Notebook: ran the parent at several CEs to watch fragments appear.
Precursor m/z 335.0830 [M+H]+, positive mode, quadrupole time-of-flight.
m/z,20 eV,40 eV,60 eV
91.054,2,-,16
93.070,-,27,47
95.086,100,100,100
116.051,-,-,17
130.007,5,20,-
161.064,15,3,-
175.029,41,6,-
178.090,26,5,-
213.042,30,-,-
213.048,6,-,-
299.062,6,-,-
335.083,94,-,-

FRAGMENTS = 213.042 C9H10ClN2O2+, 178.090 C7H16NO2S+, 161.064 C7H13O2S+, 95.086 C7H11+, 93.070 C7H9+
FORMULA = C13H19ClN2O4S
NAME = 2-(5-chloro-3-methyl-1,2-oxazol-4-yl)-N-(2,2-dimethyl-1,1-dioxo-1lambda6-thian-4-yl)acetamide
SMILES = Cc1noc(Cl)c1CC(=O)NC1CCS(=O)(=O)C(C)(C)C1
